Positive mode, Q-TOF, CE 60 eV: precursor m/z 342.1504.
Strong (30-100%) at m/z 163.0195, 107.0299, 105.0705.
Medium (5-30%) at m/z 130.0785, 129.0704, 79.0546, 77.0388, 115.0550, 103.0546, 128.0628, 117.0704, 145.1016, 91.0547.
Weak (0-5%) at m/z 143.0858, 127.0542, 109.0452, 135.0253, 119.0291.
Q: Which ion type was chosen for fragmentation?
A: [M+H]+
Q: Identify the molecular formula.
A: C20H20FNO3
Q: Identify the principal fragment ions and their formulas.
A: 163.0195 C9H4FO2+, 129.0704 C10H9+, 107.0299 C7H4F+, 79.0546 C6H7+, 77.0388 C6H5+
Q: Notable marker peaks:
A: 91.0547 = benzyl/tropylium; 77.0388 = phenyl
Q: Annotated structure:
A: Cc1ccc(CC(CO)CNC(=O)c2cc3cc(F)ccc3o2)cc1
